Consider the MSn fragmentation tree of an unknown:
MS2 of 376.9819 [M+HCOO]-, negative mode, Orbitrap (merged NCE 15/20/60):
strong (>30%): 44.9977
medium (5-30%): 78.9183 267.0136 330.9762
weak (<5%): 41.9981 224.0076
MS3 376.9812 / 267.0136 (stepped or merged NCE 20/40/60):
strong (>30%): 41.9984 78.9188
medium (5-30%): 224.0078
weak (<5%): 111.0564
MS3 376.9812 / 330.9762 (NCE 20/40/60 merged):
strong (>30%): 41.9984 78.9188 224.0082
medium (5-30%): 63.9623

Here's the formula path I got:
C12H14BrN2O5S-, minus CH2O4S gives C11H12BrN2O-
C12H14BrN2O5S-, minus CH2O2 gives C11H12BrN2O3S-
Composition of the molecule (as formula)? C11H13BrN2O3S
Give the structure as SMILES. c1(C2CCS(=O)(=O)N2CC(N)=O)ccc(Br)cc1
